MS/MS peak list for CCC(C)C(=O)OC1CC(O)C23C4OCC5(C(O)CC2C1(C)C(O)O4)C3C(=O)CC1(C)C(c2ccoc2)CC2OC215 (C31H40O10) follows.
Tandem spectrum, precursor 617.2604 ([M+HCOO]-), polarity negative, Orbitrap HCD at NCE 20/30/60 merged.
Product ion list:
111.045:999[C6H7O2-] 101.060:647[C5H9O2-] 571.253:218[C31H39O10-] 97.029:102[C5H5O2-] 44.998:81[CHO2-] 83.050:66[C5H7O-] 357.132:60[C20H21O6-] 553.243:48[C31H37O9-]
